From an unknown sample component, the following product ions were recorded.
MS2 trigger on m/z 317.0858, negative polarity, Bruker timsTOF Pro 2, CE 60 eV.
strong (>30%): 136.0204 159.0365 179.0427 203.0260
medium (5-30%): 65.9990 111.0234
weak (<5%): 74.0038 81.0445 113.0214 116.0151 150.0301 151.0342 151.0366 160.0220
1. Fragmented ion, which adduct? [M-H]-
2. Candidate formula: C15H12F2N4O2
3. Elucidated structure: O=C(OCCc1cn[nH]c1)c1c[nH]nc1-c1c(F)cccc1F
